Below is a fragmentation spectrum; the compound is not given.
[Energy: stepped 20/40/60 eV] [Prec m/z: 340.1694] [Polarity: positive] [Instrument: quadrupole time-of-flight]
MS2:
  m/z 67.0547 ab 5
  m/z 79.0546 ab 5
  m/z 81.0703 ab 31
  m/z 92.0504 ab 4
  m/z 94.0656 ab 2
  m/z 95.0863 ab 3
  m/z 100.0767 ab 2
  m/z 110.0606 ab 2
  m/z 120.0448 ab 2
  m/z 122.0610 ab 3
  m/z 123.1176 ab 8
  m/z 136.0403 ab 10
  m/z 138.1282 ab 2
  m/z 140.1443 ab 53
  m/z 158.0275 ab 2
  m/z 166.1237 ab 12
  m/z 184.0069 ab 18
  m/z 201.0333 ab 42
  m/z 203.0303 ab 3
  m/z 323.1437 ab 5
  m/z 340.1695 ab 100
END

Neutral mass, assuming [M+H]+: 340.1694 - 1.0073 = 339.1621 Da.
The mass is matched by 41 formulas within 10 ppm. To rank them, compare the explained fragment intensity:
C16H25N3O3S +1.4 ppm, 99%
C9H25N9OS2 -0.7 ppm, 96%
C11H26ClN7OS +3.9 ppm, 96%
C16H23ClFN5 -1.4 ppm, 90%
Result: C16H25N3O3S explains the most MS/MS signal at +1.4 ppm, RDBE 6.
Subformula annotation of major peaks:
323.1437 C16H23N2O3S+, loss of ammonia (H3N)
184.0069 C7H6NO3S+, loss of C9H20N2
166.1237 C10H16NO+, loss of C6H10N2O2S
140.1443 C9H18N+, loss of C7H8N2O3S
123.1176 C9H15+, loss of C7H11N3O3S
92.0504 C6H6N+, loss of C10H20N2O3S
81.0703 C6H9+, loss of C10H17N3O3S
79.0546 C6H7+, loss of C10H19N3O3S
67.0547 C5H7+, loss of C11H19N3O3S
For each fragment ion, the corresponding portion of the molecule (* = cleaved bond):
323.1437 *S(=O)(=O)c1c(C)[nH]c(C(=O)N2CCCC2C2CCCC2)c1C
184.0069 *C(=O)c1[nH]c(C)c(S(*)(=O)=O)c1C
166.1237 *C(=O)N1CCCC1C1CCCC1
140.1443 *N1CCCC1C1CCCC1
It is 5-(2-cyclopentylpyrrolidine-1-carbonyl)-2,4-dimethyl-1H-pyrrole-3-sulfonamide, C16H25N3O3S; SMILES string c1(C)c(C(=O)N2CCCC2C2CCCC2)[nH]c(C)c1S(N)(=O)=O.
